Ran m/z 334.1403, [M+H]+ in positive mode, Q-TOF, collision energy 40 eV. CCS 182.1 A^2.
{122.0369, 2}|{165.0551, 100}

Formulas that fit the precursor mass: C16H19N3O5 (+1.7 ppm), C13H26ClF2NO2S (-3.2 ppm), C11H25FNO7P (-6.7 ppm), C11H23Cl2F2N5 (+9.5 ppm); 55 CHNOPSFCl formulas within 10 ppm. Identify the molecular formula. C16H19N3O5. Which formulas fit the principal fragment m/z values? 165.0551 C9H9O3+. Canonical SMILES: n1cc(NC(=O)c2ccc(OC)cc2OC)cn1C(C)(C)C(=O)O.
